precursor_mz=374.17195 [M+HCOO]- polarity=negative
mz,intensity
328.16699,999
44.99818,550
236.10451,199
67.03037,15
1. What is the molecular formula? C18H23N3O3
2. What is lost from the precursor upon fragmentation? CH2O2 (formic acid from the adduct) to 328.16699
3. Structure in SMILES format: O=C(COCc1ccccc1)NC1CC(Cn2ccnc2)CC1O
4. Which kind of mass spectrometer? Orbitrap ID-X
5. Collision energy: 20% (normalized)
